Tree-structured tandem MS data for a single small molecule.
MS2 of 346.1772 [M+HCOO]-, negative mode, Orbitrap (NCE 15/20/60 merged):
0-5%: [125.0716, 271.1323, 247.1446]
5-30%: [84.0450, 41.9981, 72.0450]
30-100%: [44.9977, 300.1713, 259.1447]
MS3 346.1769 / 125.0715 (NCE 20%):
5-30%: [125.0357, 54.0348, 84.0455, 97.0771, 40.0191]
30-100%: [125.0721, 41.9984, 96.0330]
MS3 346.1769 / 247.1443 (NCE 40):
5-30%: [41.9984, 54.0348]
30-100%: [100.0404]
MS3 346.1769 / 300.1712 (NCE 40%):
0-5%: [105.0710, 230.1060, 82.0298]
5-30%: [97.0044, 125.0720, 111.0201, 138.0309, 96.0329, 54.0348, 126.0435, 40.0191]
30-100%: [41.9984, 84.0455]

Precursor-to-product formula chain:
C18H24N3O4-, minus C12H15NO3 gives C6H9N2O-
C18H24N3O4-, minus CH2O2 gives C17H22N3O2-
Empirical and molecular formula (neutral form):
C17H23N3O2
Annotation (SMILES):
CCc1onc(C)c1NC(=O)NC(C)c1cc(C)cc(C)c1
